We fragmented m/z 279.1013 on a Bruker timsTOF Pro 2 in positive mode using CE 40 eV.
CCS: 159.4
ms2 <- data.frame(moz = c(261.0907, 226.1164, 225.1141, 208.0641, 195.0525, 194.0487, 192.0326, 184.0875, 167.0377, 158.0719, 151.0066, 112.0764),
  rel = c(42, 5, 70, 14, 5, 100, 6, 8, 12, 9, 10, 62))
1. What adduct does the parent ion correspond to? [M+H]+
2. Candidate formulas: C8H12F2N6O3 (+0.5 ppm), C10H18N2O5S (+1.4 ppm), C10H16ClFN4O2 (-2.0 ppm), C13H15ClN4O (+2.1 ppm), C11H11FN6O2 (+4.6 ppm); 34 CHNOPSFCl formulas within 10 ppm
3. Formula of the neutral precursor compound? C13H15ClN4O
4. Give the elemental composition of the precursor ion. C13H16ClN4O+
5. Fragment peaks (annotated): 225.1141 C13H13N4+, 194.0487 C9H9ClN3+, 112.0764 C6H10NO+
6. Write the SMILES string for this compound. Cc1nc(N2CCC(=O)N(C)CC2)c(Cl)cc1C#N
7. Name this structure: 5-chloro-2-methyl-6-(4-methyl-5-oxo-1,4-diazepan-1-yl)pyridine-3-carbonitrile
